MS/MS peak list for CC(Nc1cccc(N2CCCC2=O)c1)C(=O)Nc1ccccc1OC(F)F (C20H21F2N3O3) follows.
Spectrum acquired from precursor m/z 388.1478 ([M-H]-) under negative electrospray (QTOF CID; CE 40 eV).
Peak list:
strong (>30%): 108.0448 [C6H6NO-] 118.0298 [C7H4NO-]
medium (5-30%): 144.0463 201.1004 229.0961 [C13H13N2O2-] 338.1501 [C19H20N3O3-]
weak (<5%): 158.0416 [C10H5FN-]
CCS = 199.0
